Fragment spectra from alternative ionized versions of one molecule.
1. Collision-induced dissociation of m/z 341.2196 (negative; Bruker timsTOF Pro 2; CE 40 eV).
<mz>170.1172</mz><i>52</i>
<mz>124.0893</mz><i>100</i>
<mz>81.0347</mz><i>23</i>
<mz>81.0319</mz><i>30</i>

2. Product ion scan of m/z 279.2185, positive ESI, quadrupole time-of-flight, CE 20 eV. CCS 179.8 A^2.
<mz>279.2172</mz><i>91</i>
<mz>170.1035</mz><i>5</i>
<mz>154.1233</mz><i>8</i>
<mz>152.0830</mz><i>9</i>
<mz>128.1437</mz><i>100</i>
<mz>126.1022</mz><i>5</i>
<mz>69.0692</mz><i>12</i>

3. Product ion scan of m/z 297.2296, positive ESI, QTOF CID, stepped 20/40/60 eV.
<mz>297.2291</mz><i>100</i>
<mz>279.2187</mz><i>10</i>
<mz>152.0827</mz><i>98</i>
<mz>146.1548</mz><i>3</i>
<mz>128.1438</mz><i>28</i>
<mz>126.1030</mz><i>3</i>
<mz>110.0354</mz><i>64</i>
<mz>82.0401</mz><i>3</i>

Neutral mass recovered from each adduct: 296.2214 from 341.2196 as [M+HCOO]-; 296.2218 from 279.2185 as [M+H-H2O]+; 296.2223 from 297.2296 as [M+H]+.
Determine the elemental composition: C15H28N4O2. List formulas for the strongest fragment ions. from the [M+H]+ precursor, 279.2187 C15H27N4O+, 152.0827 C7H10N3O+, 128.1438 C8H18N+, 110.0354 C4H4N3O+. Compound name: 3-(2-hydroxy-2,5-dimethylhexyl)-1-(1-propyl-1H-pyrazol-4-yl)urea. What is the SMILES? CCCn1cc(NC(=O)NCC(C)(O)CCC(C)C)cn1.
